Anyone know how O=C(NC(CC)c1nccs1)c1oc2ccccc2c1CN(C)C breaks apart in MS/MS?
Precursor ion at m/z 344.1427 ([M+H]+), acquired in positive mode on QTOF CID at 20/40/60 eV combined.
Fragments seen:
strong (>30%): 126.0382 [C6H8NS+] 344.1433 [C18H22N3O2S+]
medium (5-30%): 98.0067 [C4H4NS+] 159.0450 [C10H7O2+] 174.0560 [C10H8NO2+] 299.0854 [C16H15N2O2S+]
weak (<5%): 91.0553 [C7H7+] 131.0500 [C9H7O+] 146.0611 [C9H8NO+] 202.0874 [C12H12NO2+]
